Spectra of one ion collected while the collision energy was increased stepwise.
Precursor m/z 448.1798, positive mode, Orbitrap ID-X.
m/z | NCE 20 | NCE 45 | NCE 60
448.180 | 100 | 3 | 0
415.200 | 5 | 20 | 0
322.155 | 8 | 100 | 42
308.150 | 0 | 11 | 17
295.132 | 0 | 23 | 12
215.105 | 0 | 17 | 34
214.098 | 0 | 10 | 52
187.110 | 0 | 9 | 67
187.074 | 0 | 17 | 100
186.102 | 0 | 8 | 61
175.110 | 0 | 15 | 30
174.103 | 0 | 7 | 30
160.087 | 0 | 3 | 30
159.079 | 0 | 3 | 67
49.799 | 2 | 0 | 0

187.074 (C10H9N3O+) becomes the base peak at high energy, while 448.180 (C24H26N5O2S+) holds that role at low energy.
1. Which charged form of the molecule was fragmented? [M+H]+
2. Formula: C24H25N5O2S
3. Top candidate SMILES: CCn1c(CSc2nccc(C)n2)nc2cc(NC(=O)COc3cccc(C)c3)ccc21
